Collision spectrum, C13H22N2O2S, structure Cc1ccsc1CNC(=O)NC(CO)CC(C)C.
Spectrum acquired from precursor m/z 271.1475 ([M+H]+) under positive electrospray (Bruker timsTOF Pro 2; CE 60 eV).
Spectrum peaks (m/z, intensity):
65.0387	3
67.0546	12
77.0389	25
78.0455	17
85.0113	5
111.0267	100
Collision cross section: 160.7
